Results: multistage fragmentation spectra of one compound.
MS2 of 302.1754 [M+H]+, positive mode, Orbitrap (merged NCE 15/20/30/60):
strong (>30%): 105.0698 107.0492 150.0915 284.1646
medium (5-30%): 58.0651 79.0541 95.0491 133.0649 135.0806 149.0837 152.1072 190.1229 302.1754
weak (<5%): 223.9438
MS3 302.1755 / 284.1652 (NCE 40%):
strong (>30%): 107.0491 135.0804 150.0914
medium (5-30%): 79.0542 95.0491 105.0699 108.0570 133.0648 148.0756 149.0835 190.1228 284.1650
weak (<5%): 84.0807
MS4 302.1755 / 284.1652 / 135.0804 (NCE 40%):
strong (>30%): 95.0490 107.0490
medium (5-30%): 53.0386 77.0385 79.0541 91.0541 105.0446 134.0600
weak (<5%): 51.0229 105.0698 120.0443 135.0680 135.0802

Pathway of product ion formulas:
C18H24NO3+, minus H2O gives C18H22NO2+, minus C9H11NO gives C9H11O+
Formula:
C18H23NO3
Common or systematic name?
isoxsuprine
Predicted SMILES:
CC(COc1ccccc1)NC(C)C(O)c1ccc(O)cc1
